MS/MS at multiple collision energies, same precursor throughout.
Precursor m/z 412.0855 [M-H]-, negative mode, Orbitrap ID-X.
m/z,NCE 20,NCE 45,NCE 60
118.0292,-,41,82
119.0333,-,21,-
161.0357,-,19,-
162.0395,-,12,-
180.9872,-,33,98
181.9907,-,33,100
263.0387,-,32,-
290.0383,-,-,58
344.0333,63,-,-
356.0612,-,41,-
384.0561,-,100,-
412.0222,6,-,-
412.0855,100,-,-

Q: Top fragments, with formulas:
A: 384.0561 C19H14NO6S-; 356.0612 C18H14NO5S-; 263.0387 C13H11O4S-; 118.0292 C7H4NO-
Q: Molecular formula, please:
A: C21H19NO6S
Q: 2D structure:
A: COc1ccccc1Oc1ccc(S(=O)(=O)Nc2ccc3c(c2)OCCO3)cc1
